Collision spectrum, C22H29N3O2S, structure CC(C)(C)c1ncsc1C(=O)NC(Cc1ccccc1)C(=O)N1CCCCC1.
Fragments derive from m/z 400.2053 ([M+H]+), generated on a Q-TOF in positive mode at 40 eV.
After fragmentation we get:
S, > 30 %: 287.121
M, 5–30 %: 86.097	142.069	289.119
W, ≤ 5 %: 168.048
